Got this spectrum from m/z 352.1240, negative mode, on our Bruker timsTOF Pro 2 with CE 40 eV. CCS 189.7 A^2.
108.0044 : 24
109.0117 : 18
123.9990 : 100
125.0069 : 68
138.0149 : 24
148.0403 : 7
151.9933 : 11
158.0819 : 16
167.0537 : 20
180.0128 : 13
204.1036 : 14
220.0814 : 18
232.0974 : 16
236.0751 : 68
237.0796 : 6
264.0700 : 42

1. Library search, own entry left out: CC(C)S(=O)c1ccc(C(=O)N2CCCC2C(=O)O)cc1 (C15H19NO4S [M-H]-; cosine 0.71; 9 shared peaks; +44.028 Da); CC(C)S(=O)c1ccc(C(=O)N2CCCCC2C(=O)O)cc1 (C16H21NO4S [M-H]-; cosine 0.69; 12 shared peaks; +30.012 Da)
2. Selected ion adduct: [M-H]-
3. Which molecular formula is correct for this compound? C17H23NO5S
4. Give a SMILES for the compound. CC(C)S(=O)c1ccc(C(=O)N(CC(=O)O)C2CCOCC2)cc1
